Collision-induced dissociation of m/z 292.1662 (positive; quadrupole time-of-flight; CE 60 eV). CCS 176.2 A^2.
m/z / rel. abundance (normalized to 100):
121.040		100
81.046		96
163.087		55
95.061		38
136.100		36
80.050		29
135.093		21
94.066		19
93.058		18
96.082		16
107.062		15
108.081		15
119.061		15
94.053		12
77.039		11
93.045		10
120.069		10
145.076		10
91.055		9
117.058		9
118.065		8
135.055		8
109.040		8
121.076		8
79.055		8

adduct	[M+H]+
precursor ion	C15H22N3O3+
formula	C15H21N3O3
groups	carboxylic acid; amide; pyrazole
smiles	C(=O)(O)C(CC1CC1)NC(=O)c1cnn2c1CC(C)CC2
name	3-cyclopropyl-2-({5-methyl-4H,5H,6H,7H-pyrazolo[1,5-a]pyridin-3-yl}formamido)propanoic acid
